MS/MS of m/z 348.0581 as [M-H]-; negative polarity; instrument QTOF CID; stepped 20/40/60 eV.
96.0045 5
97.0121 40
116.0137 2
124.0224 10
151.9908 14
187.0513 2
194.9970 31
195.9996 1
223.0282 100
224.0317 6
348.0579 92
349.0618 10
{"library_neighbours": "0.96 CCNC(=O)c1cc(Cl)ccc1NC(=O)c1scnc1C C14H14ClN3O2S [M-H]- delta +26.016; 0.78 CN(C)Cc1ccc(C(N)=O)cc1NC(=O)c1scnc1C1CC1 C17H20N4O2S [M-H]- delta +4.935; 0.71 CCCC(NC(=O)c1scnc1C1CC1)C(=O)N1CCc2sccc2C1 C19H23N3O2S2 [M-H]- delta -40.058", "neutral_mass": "349.0652", "formula": "C16H16ClN3O2S", "precursor_ion": "C16H15ClN3O2S-", "groups": "amide, benzene ring, thiazole, aryl chloride", "smiles": "CCNC(=O)c1ccc(Cl)cc1NC(=O)c1scnc1C1CC1", "name": "N-[5-chloro-2-(ethylcarbamoyl)phenyl]-4-cyclopropyl-1,3-thiazole-5-carboxamide"}
